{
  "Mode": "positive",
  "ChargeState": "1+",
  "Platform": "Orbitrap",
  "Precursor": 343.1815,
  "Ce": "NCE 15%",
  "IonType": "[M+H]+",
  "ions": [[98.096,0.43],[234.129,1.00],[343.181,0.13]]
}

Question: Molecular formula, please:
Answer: C20H23FN2O2
Question: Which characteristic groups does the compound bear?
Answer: amide; benzene ring; pyridine; piperidine; aryl fluoride
Question: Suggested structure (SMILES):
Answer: Cc1cccnc1OCC1CCN(C(=O)Cc2ccc(F)cc2)CC1
